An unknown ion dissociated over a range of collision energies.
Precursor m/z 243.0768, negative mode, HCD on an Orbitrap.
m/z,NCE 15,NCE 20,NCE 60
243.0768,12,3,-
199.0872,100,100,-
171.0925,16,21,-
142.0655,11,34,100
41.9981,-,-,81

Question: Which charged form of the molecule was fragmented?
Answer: [M-H]-
Question: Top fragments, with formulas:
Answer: 199.0872 C12H11N2O-, 171.0925 C11H11N2-, 41.9981 CNO-
Question: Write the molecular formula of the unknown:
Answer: C13H12N2O3
Question: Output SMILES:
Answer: Cc1cc(C(=O)NCC(=O)O)nc2ccccc12
